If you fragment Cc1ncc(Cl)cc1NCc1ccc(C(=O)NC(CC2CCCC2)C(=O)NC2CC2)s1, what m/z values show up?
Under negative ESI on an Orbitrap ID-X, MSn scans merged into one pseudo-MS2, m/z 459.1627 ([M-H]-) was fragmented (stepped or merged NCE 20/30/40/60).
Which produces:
41.9982 (34, CNO-), 82.9957 (3, C4H3S-), 108.0815 (3, C7H10N-), 138.0430 (20), 141.0217 (8), 221.1287 (100, C12H17N2O2-), 237.0249 (2), 305.1319 (3), 459.1635 (2, C23H28ClN4O2S-)
